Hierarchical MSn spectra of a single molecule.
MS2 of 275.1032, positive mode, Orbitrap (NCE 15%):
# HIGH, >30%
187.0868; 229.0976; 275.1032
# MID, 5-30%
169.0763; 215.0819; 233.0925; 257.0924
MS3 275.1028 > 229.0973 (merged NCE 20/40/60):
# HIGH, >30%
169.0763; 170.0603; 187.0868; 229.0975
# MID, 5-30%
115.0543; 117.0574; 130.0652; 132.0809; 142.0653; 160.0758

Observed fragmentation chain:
C14H15N2O4+ -(CH2O2)-> C13H13N2O2+
Question: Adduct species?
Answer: [M+H]+
Question: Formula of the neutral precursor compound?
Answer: C14H14N2O4
Question: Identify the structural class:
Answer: Carboxylic acids and derivatives / Amino acids, peptides, and analogues
Question: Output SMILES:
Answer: CC(=O)NC(Cc1c[nH]c2ccccc(=O)c12)C(=O)O
